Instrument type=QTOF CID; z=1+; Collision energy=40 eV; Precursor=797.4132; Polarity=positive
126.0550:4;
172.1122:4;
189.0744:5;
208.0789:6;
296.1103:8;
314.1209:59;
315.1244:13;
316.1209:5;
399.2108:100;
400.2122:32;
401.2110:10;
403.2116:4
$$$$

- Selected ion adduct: [2M+H]+
- Formula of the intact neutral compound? C23H30N2O2S
- Structure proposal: O=C(c1ccc(CN2CCCCC2)s1)N(Cc1ccccc1)CC1(CO)CC1
